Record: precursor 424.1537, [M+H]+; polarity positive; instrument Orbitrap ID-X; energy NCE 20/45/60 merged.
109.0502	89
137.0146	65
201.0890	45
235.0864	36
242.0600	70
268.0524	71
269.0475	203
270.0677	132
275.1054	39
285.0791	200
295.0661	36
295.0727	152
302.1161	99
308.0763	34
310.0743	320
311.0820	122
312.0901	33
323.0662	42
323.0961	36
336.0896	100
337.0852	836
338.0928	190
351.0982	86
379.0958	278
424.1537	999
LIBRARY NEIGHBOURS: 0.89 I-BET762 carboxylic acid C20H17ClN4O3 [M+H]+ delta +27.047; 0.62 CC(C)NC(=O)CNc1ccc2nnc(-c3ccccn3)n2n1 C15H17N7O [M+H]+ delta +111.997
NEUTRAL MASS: 423.1462
CANDIDATE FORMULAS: C22H22ClN5O2 (+0.5 ppm), C14H23ClF5N5O2 (+0.9 ppm), C19H28ClF2NO3S (+4.2 ppm); 88 CHNOPSFCl formulas within 5 ppm
FORMULA: C22H22ClN5O2
FRAGMENTS: 379.0958 C20H16ClN4O2+; 337.0852 C18H14ClN4O+; 310.0743 C17H13ClN3O+
NEUTRAL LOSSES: C2H7N (dimethylamine or ethylamine) to 379.0958
CLASS: Benzodiazepines / 1,4-benzodiazepines
GROUPS: amide; methoxy; benzene ring; aryl chloride
SMILES: CCNC(=O)CC1N=C(c2ccc(Cl)cc2)c2cc(OC)ccc2-n2c(C)nnc21
